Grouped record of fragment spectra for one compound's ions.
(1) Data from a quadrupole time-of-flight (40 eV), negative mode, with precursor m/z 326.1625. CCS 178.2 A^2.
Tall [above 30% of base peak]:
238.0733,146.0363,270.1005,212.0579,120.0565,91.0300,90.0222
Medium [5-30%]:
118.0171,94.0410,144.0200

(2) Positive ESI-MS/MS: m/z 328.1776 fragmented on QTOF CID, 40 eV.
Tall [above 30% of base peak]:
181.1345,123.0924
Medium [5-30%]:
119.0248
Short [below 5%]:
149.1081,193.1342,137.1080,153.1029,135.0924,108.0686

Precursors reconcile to 327.1698 from 326.1625 as [M-H]-; 327.1703 from 328.1776 as [M+H]+.
formula: C17H21N5O2
fragments: from the [M-H]- precursor, 270.1005 C13H12N5O2-; 238.0733 C12H8N5O-; 212.0579 C10H6N5O-; 146.0363 C7H4N3O-; 120.0565 C6H6N3-
smiles: COCCn1ccnc1C1N(C(=O)c2ccc(C#N)[nH]2)CC1(C)C
